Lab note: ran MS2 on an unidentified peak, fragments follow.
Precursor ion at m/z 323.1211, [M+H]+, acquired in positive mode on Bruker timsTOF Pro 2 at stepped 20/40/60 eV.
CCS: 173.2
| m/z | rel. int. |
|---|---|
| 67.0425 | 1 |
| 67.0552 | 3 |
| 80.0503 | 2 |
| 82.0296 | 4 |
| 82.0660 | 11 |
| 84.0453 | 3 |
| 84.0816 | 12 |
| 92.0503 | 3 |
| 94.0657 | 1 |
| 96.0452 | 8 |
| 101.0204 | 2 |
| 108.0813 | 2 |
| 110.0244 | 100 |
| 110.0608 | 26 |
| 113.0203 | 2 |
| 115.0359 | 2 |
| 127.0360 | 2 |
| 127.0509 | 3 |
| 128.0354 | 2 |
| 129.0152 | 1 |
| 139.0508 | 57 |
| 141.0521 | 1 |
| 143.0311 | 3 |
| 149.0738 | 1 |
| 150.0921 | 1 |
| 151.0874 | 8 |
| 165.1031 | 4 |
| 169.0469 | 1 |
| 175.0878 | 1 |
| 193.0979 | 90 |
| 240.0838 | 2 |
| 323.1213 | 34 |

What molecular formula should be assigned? C16H16F2N2O3
Tentative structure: c1c(C(=O)N2CCC(Oc3ccc(F)cc3F)CC2)noc1C
